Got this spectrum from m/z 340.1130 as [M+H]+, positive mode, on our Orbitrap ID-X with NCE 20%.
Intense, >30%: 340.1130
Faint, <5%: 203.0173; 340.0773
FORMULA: C15H18FN3O3S
SMILES: CCOc1ccc(S(=O)(=O)N2CC(Cn3ccnc3)C2)cc1F
